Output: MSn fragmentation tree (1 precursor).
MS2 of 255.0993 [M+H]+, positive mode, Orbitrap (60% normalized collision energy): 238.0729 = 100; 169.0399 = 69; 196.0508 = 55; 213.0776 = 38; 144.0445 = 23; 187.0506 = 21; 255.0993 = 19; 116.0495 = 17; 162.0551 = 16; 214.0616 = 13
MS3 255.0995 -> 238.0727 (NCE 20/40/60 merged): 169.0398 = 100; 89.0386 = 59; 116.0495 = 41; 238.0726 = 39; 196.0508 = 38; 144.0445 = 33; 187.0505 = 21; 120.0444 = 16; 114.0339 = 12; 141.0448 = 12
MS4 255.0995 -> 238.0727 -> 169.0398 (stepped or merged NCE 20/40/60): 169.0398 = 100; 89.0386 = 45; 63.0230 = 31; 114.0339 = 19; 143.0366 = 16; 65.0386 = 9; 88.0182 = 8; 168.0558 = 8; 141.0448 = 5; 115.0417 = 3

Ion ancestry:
C12H11N6O+ -(H3N)-> C12H8N5O+
formula	C12H10N6O
class	Organoheterocyclic compounds > Pteridines and derivatives
smiles	Nc1nc(N)c2nc(-c3cccc(O)c3)cnc2n1
